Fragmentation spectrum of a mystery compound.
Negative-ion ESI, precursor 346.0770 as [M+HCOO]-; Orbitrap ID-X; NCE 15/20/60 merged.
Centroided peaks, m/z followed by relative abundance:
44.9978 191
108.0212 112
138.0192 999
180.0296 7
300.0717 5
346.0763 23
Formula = C12H15NO8
Smiles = C1(O)C(O)C(CO)OC(Oc2ccc([N+](=O)[O-])cc2)C1O
